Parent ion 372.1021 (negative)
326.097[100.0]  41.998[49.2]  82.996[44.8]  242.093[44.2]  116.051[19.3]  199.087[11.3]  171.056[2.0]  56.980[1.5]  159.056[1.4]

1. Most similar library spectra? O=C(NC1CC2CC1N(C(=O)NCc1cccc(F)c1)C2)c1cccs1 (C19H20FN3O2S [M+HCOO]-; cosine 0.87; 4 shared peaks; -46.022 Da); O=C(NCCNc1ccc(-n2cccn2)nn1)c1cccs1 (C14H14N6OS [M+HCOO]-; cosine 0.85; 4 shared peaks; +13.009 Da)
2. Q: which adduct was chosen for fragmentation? [M+HCOO]-
3. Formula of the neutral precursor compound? C17H17N3O2S
4. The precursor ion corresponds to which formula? C18H18N3O4S-
5. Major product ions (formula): 326.097 C17H16N3O2S-, 242.093 C13H12N3O2-, 199.087 C12H11N2O-, 116.051 C8H6N-, 82.996 C4H3S-, 41.998 CNO-
6. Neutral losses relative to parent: CH2O2 (formic acid from the adduct) to 326.097
7. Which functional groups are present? amide; benzene ring; indole; thiophene
8. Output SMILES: O=C(NCCCNC(=O)c1cccs1)c1cc2ccccc2[nH]1
9. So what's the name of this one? N-{3-[(thiophen-2-ylcarbonyl)amino]propyl}-1H-indole-2-carboxamide
10. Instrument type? Orbitrap ID-X, MSn scans merged into one pseudo-MS2
11. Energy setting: merged NCE 15/20/40/60
